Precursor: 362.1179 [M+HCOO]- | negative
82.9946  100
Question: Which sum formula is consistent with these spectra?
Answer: C16H19N3O2S
Question: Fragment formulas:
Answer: 82.9946 C4H3S-
Question: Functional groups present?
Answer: amide; piperidine; thiophene
Question: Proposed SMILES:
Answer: Cn1ccc(C(=O)N2CCC(NC(=O)c3ccsc3)CC2)c1
Question: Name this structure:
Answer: N-[1-(1-methyl-1H-pyrrole-3-carbonyl)piperidin-4-yl]thiophene-3-carboxamide
Question: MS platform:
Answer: Bruker timsTOF Pro 2
Question: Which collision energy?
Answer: 60 eV
Question: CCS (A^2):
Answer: 198.6
